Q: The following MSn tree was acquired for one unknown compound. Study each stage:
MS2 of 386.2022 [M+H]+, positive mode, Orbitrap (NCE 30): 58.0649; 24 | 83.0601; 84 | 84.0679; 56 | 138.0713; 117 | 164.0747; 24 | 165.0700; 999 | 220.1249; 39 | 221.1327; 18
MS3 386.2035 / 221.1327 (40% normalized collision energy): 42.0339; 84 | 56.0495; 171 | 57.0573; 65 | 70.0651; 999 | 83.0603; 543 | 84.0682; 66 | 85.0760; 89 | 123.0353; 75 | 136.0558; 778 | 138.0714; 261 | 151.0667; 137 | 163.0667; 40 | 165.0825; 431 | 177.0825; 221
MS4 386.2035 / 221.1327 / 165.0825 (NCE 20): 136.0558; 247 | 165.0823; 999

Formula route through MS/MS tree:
C25H25FN3+, minus C8H8FN3 gives C17H17+
{"formula": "C25H24FN3", "smiles": "c1(F)ccc(C(C)=NN2CCN(C3c4ccccc4-c4ccccc43)CC2)cc1", "name": "4-(9H-fluoren-9-yl)-N-[(1E)-1-(4-fluorophenyl)ethylidene]piperazin-1-amine"}
